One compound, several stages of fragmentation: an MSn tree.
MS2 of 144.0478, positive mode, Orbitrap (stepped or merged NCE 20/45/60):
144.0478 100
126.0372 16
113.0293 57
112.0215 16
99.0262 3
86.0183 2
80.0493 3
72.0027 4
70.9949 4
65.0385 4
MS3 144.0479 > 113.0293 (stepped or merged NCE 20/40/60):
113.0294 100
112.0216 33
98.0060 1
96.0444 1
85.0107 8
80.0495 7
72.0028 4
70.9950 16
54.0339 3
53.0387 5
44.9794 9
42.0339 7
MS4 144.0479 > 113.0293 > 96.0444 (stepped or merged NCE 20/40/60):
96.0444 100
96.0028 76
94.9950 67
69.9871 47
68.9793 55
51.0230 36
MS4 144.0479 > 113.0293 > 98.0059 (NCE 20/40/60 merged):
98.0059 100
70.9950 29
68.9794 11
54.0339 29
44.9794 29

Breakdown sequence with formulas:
C6H10NOS+ -(CH3O)-> C5H7NS+ -(CH3)-> C4H4NS+
Q: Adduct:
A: [M+H-2H2O]+
Q: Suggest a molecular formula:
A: C6H13NO3S
Q: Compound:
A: Fudosteine
Q: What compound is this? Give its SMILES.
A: S(CCCO)CC(N)C(=O)O
